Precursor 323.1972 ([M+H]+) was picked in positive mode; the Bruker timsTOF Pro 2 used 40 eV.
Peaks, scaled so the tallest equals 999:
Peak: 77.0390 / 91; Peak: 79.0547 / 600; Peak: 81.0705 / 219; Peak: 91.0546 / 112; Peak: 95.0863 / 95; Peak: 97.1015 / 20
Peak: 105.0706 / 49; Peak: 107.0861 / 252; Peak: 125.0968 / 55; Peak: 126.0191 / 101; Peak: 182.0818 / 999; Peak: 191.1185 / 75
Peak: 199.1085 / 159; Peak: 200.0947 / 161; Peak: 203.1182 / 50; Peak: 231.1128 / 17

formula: C17H26N2O4
smiles: CC(C)(C)OCc1cc(C(=O)NC2CCOC23CCCC3)no1
name: 5-[(tert-butoxy)methyl]-N-{1-oxaspiro[4.4]nonan-4-yl}-1,2-oxazole-3-carboxamide
